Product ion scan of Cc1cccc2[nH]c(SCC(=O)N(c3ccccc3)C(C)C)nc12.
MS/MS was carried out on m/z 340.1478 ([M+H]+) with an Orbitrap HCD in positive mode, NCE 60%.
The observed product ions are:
177.048 | 100 [C9H9N2S+]
133.076 | 34 [C8H9N2+]
106.065 | 27 [C7H8N+]
163.032 | 25 [C8H7N2S+]
205.043 | 19 [C10H9N2OS+]
134.096 | 10 [C9H12N+]
134.060 | 10 [C8H8NO+]
94.065 | 7 [C6H8N+]
